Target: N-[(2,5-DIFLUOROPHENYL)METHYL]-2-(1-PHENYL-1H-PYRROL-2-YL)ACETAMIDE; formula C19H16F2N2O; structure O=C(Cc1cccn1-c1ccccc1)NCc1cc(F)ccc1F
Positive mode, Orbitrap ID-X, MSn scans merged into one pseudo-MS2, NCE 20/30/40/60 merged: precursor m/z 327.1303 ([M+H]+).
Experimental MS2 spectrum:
51.023 7 C4H3+
53.039 6
77.038 9 C6H5+
78.034 7 C5H4N+
95.049 5
96.044 6
102.046 6
127.035 22 C7H5F2+
128.062 23
129.070 16
144.062 22 C7H8F2N+
154.065 15 C11H8N+
155.073 6 C11H9N+
156.081 100 C11H10N+
184.076 16 C12H10NO+
327.130 19 C19H17F2N2O+
